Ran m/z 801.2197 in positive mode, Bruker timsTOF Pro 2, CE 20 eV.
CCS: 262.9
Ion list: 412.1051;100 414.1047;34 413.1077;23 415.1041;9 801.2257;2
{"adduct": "[2M+Na]+", "formula": "C19H20ClN3O4"}
